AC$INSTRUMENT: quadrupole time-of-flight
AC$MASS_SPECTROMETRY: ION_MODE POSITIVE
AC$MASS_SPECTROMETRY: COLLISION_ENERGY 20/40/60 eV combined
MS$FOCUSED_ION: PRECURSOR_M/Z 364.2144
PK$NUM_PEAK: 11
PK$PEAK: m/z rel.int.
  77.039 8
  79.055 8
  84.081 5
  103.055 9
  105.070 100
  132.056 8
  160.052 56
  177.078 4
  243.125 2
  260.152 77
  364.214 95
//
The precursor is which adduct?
[M+H]+
Monoisotopic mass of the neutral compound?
363.2059
Parent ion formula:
C21H26N5O+
Which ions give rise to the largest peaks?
260.152 C13H18N5O+; 160.052 C8H6N3O+; 105.070 C8H9+
Fragment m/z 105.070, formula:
C8H9+
For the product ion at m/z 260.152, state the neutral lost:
C8H8
Key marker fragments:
84.081 = tetrahydropyridinium (piperidine type); 77.039 = phenyl
Molecular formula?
C21H25N5O
Ring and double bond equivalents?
12
functional_groups:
amide; tertiary amine; benzene ring; pyridine; piperidine; pyrazole
Give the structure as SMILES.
Cc1[nH]nc2ncc(C(=O)NC3CCN(C(C)c4ccccc4)CC3)cc12
What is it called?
3-methyl-N-[1-(1-phenylethyl)piperidin-4-yl]-2H-pyrazolo[3,4-b]pyridine-5-carboxamide
